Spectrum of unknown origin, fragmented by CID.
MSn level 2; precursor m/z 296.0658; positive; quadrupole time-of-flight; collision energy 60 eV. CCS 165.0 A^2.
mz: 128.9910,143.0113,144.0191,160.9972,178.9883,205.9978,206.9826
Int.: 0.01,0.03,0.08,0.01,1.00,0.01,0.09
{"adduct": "[M+H]+", "formula": "C12H13ClF3NO2", "smiles": "c1(Cl)cc(C(=O)NC(C)CCO)cc(C(F)(F)F)c1"}
